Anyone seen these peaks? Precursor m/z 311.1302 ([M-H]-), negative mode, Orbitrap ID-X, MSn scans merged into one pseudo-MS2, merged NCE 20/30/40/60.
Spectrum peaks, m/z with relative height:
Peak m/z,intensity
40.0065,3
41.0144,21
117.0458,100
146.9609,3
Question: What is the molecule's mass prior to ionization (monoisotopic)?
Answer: 312.1375
Question: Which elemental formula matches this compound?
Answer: C20H16N4
Question: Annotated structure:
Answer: c1ccc(N2N=C3N(c4ccccc4)C2N3c2ccccc2)cc1
Question: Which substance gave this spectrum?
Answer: 3,5,6-Triphenyl-2,3,5,6-tetraazabicyclo[2.1.1]hex-1-ene
